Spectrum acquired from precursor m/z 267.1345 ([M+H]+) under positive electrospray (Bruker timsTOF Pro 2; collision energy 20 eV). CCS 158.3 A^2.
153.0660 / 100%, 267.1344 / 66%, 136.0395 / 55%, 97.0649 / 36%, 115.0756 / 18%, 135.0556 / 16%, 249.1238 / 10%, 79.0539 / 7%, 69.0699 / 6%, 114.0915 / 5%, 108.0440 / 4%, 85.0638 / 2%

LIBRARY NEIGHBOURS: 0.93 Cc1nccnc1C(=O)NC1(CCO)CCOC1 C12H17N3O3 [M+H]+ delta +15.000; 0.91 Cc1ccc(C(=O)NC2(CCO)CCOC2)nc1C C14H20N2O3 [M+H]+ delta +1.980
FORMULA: C13H18N2O4
NEUTRAL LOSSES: H2O (water) to 249.1238
SMILES: Cc1cnc(C(=O)NC2(CCO)CCOC2)c(O)c1
